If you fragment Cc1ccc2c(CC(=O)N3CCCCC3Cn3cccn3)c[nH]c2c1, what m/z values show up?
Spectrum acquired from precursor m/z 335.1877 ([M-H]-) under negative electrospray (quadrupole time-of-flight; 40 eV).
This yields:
dominant, >30%: [335.1870 [C20H23N4O-] 142.0658 [C10H8N-] 267.1484 [C17H19N2O-] 67.0307 [C3H3N2-]]
intermediate, 5-30%: [144.0807 [C10H10N-] 171.0666]
minor, <5%: [96.0814 [C6H10N-] 168.0716]
Collision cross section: 179.0
